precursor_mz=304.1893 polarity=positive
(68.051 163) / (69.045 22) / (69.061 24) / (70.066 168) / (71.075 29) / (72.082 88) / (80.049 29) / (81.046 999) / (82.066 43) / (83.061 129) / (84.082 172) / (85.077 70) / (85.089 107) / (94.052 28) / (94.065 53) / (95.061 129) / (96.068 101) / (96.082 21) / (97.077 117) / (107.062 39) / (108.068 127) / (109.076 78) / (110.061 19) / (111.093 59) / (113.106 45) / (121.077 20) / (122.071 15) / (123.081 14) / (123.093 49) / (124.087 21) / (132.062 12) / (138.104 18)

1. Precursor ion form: [M+H]+
2. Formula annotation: C14H21N7O
3. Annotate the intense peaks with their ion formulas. 95.061 C5H7N2+, 84.082 C5H10N+, 81.046 C4H5N2+, 70.066 C4H8N+, 68.051 C4H6N+
4. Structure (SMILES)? CN(C)C1CN(C(=O)CCc2cn[nH]c2)CC1n1ccnn1
5. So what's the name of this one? 1-[(3R,4S)-3-(dimethylamino)-4-(1H-1,2,3-triazol-1-yl)pyrrolidin-1-yl]-3-(1H-pyrazol-4-yl)propan-1-one
6. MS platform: Bruker timsTOF Pro 2
7. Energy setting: 60 eV
8. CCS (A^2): 165.6
